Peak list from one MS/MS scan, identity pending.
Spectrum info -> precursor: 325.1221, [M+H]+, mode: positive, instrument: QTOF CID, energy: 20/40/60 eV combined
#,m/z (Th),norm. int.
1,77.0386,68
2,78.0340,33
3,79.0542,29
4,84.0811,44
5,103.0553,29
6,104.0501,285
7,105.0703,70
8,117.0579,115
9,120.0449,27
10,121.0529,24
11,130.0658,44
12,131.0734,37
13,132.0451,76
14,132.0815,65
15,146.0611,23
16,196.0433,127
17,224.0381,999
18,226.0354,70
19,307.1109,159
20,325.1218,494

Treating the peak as [M+H]+ leaves a neutral of 325.1221 - 1.0073 = 324.1148 Da.
Within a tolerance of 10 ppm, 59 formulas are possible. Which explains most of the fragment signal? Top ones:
C13H14F2N6O2 +0.6 ppm, 97%
C14H18FN4O2P -1.0 ppm, 97%
C15H20N2O4S +1.4 ppm, 97%
C15H18ClFN4O -1.5 ppm, 92%
C16H13FN6O +4.1 ppm, 97%
Tie-break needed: C15H20N2O4S = C13H14F2N6O2 on fragment coverage. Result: C15H20N2O4S (+1.4 ppm, RDBE 7).
Reading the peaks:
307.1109 C15H19N2O3S+, loss of water (H2O)
224.0381 C10H10NO3S+, loss of C5H11NO
196.0433 C9H10NO2S+, loss of C6H11NO2
132.0451 C8H6NO+, loss of C7H15NO3S
117.0579 C8H7N+, loss of C7H14NO4S
104.0501 C7H6N+, loss of C8H15NO4S
77.0386 C6H5+, loss of C9H16N2O4S; phenyl
Note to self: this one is O=C(c1cccc(N2CCCS2(=O)=O)c1)N1CCCC(O)C1, C15H20N2O4S.
